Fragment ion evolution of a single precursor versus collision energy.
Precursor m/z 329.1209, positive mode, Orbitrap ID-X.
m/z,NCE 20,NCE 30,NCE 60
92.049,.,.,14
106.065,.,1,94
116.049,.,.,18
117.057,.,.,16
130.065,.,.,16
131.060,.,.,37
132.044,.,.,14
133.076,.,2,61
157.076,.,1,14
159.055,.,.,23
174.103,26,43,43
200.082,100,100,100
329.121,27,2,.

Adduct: [M+H]+
Formula: C17H14F2N4O
Class: Pyrazoles
Smiles: Cc1cc(NC(=O)Nc2ccc(F)c(F)c2)n(-c2ccccc2)n1
